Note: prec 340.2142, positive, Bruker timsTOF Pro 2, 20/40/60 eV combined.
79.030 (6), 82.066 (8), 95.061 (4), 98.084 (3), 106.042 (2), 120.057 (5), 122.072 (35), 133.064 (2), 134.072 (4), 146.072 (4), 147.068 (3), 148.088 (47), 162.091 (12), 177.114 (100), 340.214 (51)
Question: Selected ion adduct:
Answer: [M+H]+
Question: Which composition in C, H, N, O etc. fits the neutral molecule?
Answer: C19H25N5O
Question: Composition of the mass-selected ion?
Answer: C19H26N5O+
Question: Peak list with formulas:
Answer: 177.114 C9H13N4+; 148.088 C8H10N3+; 122.072 C6H8N3+
Question: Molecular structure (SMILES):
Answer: Cc1cc(C)c(NC(=O)CN2CCN(c3cnccn3)CC2)c(C)c1
